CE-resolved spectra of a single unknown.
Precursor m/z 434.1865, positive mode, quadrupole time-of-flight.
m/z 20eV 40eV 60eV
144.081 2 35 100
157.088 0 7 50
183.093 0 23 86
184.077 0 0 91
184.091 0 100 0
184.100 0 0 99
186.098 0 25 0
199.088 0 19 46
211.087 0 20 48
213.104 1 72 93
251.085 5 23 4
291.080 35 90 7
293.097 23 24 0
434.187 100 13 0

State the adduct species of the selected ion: [M+H]+. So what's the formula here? C20H27N5O4S. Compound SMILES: Cc1c(C(=O)N2CC(C)OC(C)C2)nnn1-c1cccc2c1CCN(S(C)(=O)=O)C2.
